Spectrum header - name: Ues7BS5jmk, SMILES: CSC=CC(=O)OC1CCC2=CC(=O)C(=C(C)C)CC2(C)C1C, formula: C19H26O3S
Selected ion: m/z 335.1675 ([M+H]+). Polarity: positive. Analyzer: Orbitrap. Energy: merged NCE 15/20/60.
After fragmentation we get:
91.0540; 60 | 95.0853; 179 | 105.0696; 72 | 119.0853; 60 | 147.0803; 187 | 161.0961; 127 | 217.1590; 1000
